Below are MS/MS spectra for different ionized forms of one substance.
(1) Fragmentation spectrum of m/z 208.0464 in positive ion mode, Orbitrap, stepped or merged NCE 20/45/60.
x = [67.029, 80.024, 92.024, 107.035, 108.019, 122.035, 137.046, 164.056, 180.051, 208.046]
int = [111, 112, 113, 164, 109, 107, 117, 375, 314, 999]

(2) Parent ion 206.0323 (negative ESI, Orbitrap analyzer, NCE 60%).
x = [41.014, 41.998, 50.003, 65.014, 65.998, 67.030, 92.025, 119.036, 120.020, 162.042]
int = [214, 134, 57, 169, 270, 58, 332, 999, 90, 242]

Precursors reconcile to 207.0391 from 208.0464 as [M+H]+; 207.0396 from 206.0323 as [M-H]-.
1. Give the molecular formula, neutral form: C7H5N5O3
2. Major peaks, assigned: from the [M-H]- precursor, 162.042 C6H4N5O-; 119.036 C5H3N4-; 41.998 CNO-
3. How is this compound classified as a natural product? Alkaloids / Pseudoalkaloids / pteridine alkaloids
4. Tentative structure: Nc1nc(=O)c2nc(C(=O)O)cnc2[nH]1
5. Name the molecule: pterin-6-carboxylic acid
6. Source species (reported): Capsicum annuum
